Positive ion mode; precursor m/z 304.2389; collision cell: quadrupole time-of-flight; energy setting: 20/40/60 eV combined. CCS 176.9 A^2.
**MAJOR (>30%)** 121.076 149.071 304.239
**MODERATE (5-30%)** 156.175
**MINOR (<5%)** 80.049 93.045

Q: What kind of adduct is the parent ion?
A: [M+H]+
Q: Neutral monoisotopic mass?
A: 303.2311
Q: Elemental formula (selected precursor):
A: C18H30N3O+
Q: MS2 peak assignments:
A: 156.175 C10H22N+, 149.071 C8H9N2O+, 121.076 C7H9N2+, 93.045 C5H5N2+, 80.049 C5H6N+
Q: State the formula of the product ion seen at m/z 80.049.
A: C5H6N+
Q: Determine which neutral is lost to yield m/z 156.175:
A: C8H8N2O
Q: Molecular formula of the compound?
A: C18H29N3O
Q: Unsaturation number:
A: 6
Q: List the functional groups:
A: amide, pyrrolidine, pyrimidine
Q: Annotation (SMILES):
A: CCCC1(CCC)CCCN1C(=O)CCc1ccnc(C)n1
Q: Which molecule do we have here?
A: 1-(2,2-dipropylpyrrolidin-1-yl)-3-(2-methylpyrimidin-4-yl)propan-1-one
